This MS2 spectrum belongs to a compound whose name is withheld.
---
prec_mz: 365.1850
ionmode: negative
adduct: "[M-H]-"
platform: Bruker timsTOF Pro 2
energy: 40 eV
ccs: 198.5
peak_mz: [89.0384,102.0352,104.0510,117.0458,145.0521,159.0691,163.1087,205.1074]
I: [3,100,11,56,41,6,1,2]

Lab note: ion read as [M-H]-, so M = 365.1850 + 1.0073 = 366.1923 Da.
Accurate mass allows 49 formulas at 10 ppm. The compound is C18H22N8O (+1.7 ppm, 12 rings plus double bonds).
How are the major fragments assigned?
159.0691 C8H7N4-, loss of C10H14N4O
145.0521 C7H5N4-, loss of C11H16N4O
117.0458 C7H5N2-, loss of C11H16N6O
Matched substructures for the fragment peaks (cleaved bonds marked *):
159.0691 *Cn1nnc(-c2ccccc2)n1
145.0521 *n1nnc(-c2ccccc2)n1
Identified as CC(C)c1nc2n(n1)CC(NC(=O)Cn1nnc(-c3ccccc3)n1)CC2 (molecular formula C18H22N8O).
